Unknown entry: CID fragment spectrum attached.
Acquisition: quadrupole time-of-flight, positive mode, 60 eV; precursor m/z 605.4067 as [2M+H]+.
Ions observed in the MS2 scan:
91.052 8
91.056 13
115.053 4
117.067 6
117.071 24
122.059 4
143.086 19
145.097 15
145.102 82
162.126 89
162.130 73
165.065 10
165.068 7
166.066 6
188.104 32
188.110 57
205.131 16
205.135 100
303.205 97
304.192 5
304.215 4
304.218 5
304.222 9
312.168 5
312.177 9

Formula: C18H26N2O2
Groups: alcohol; urea; benzene ring; pyrrolidine
Smiles: O=C(NC1CCC(O)CC1)N1CCC(Cc2ccccc2)C1
